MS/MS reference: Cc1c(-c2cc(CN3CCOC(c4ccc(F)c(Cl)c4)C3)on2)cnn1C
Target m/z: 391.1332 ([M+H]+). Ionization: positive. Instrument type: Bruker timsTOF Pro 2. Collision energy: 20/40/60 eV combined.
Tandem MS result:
143.0067	15	C7H5ClF+
148.0567	11	C9H7FN+
157.0225	9	C8H7ClF+
176.0835	15
198.0490	29	C10H10ClFN+
219.1248	11
228.0595	100	C11H12ClFNO+
391.1334	38	C19H21ClFN4O2+
